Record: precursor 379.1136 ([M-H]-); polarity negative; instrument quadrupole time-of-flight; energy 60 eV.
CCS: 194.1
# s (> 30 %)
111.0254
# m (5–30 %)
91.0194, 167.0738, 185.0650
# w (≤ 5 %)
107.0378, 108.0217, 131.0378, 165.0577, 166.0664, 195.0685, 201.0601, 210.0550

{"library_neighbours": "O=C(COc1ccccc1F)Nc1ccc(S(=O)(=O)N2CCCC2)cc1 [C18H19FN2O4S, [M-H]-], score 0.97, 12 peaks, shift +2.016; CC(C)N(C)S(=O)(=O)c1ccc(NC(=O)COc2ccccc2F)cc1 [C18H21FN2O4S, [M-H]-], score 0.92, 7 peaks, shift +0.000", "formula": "C18H21FN2O4S", "fragments": "111.0254 C6H4FO-; 91.0194 C6H3O-", "rdbe": "9", "smiles": "CCN(CC)S(=O)(=O)c1ccc(NC(=O)COc2ccccc2F)cc1"}
